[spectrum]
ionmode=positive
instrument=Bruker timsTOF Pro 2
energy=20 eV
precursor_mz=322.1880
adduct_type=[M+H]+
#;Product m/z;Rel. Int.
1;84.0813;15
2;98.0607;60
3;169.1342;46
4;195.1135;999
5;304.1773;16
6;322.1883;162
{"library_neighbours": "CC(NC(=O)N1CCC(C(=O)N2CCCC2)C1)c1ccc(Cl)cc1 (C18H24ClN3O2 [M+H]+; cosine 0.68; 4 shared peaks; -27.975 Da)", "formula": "C15H23N5O3", "smiles": "COc1nn(C)cc1NC(=O)N1CCC(C(=O)N2CCCC2)C1"}
